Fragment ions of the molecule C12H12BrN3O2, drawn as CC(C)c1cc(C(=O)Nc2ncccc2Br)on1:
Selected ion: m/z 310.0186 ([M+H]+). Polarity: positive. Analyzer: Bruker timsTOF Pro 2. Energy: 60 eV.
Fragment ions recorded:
[
	155.9449 (100) C5H3BrN+
	68.0133 (31) C3H2NO+
	76.0182 (26) C5H2N+
	94.0529 (18) C5H6N2+
	172.9715 (12) C5H6BrN2+
	93.0446 (11) C5H5N2+
	198.9511 (8) C6H4BrN2O+
	67.0416 (4) C4H5N+
	128.9344 (3)
	77.0256 (2) C5H3N+
	110.0588 (2) C6H8NO+
]
CCS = 161.7
